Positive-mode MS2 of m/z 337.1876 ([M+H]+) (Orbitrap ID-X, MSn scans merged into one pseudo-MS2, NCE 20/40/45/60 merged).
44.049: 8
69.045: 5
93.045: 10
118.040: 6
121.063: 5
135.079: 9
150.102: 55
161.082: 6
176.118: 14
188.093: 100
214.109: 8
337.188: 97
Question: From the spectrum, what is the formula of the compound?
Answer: C17H20N8
Question: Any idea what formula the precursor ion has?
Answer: C17H21N8+
Question: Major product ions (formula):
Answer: 188.093 C9H10N5+, 176.118 C10H14N3+, 150.102 C8H12N3+, 135.079 C7H9N3+, 93.045 C5H5N2+
Question: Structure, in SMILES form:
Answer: n1cnc(N2CCN(c3ncc(CC)cn3)CC2)cc1-n1cccn1
